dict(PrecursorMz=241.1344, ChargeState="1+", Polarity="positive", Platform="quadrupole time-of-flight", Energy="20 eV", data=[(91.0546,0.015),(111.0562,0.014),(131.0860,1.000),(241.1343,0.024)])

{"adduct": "[M+H]+", "neutral_mass": "240.1263", "formula": "C15H16N2O", "fragments": "131.0860 C10H11+", "smiles": "Cc1ccc(=O)n(Cc2ccc3c(c2)CCC3)n1"}
